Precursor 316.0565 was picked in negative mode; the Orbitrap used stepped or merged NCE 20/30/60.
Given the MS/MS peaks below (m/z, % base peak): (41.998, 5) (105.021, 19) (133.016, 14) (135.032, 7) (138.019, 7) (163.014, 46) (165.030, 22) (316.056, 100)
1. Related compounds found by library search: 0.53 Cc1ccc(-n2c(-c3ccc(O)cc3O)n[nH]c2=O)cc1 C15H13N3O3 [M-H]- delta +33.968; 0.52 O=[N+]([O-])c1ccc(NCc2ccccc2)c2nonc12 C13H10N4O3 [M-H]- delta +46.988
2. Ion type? [M-H]-
3. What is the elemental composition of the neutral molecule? C14H11N3O6
4. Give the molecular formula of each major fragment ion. 165.030 C7H5N2O3-, 163.014 C7H3N2O3-, 138.019 C6H4NO3-, 133.016 C7H3NO2-, 105.021 C6H3NO-
5. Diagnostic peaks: 41.998 = cyanate
6. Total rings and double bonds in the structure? 11
7. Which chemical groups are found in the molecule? amide, phenol, nitro, benzene ring
8. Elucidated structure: c1(C=NNC(=O)c2cc(O)cc(O)c2)ccc(O)c([N+](=O)[O-])c1
9. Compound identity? Neuraminidase-IN-1
